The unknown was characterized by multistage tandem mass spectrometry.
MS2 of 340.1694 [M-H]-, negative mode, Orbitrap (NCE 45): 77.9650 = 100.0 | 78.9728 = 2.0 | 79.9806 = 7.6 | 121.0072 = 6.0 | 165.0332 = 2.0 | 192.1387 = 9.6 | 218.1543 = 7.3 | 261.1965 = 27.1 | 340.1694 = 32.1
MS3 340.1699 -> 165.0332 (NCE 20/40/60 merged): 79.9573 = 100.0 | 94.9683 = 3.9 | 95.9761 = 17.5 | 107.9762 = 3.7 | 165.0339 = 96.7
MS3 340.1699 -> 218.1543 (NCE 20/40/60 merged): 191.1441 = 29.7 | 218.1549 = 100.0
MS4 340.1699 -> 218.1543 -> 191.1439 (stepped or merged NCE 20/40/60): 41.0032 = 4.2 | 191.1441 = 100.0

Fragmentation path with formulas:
C16H26N3O3S- -(C2H6N2O2S)-> C14H20NO- -(CHN)-> C13H19O-
Give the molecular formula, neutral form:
C16H27N3O3S
Name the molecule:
4-(3-methyladamantane-1-carbonyl)piperazine-1-sulfonamide
Which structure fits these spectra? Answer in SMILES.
CC12CC3CC(C1)CC(C(=O)N1CCN(S(N)(=O)=O)CC1)(C3)C2
